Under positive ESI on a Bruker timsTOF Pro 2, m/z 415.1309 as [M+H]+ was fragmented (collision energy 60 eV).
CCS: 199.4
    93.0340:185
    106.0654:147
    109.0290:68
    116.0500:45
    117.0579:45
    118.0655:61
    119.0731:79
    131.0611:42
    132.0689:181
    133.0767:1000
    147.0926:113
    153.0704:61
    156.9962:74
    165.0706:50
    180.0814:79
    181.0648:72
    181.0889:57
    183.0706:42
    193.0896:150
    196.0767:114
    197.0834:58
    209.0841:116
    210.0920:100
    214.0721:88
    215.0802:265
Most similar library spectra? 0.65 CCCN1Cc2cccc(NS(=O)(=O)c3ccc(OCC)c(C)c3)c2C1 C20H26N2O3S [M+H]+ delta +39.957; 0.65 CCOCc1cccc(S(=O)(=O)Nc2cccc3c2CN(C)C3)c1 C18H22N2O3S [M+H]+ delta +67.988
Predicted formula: C19H21F3N2O3S
Compound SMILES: c1(OC(C)C)ccc(S(=O)(=O)Nc2cccc3c2CN(CC(F)(F)F)C3)cc1
